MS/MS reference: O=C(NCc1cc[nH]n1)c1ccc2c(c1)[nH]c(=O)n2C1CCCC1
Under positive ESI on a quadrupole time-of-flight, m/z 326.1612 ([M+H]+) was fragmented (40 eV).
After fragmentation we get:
105.0452(0.02)
133.0400(0.15)
161.0352(1.00)
229.0975(0.13)
